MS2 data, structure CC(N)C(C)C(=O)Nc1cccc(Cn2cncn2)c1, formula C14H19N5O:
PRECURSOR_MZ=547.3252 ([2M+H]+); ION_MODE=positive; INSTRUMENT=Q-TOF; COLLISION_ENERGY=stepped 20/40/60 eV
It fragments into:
m_z:70.041 | intensity:3.6 | label:C2H4N3+
m_z:106.066 | intensity:36.8 | label:C7H8N+
m_z:108.081 | intensity:6.3 | label:C7H10N+
m_z:162.092 | intensity:57.8 | label:C10H12NO+
m_z:175.098 | intensity:40.3 | label:C9H11N4+
m_z:205.135 | intensity:6.4 | label:C12H17N2O+
m_z:231.125 | intensity:49.0 | label:C12H15N4O+
m_z:274.167 | intensity:100.0 | label:C14H20N5O+
